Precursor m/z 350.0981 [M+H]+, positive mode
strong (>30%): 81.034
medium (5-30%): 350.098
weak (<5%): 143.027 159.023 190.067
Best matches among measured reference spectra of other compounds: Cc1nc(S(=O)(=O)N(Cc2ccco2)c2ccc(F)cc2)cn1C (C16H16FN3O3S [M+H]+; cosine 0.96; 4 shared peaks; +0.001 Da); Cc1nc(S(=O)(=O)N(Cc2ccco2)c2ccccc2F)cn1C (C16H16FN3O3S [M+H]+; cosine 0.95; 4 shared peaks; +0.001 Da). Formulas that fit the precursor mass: C14H10F3N7O (+2.7 ppm), C16H16FN3O3S (+3.4 ppm), C12H20F4NO2PS (+5.7 ppm), C11H14F3N7OS (-7.0 ppm); 97 CHNOPSFCl formulas within 10 ppm. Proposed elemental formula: C16H16FN3O3S. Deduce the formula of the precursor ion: C16H17FN3O3S+. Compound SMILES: Cc1nc(S(=O)(=O)N(Cc2ccco2)c2cccc(F)c2)cn1C. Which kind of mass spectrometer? Bruker timsTOF Pro 2. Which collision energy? 20/40/60 eV combined.
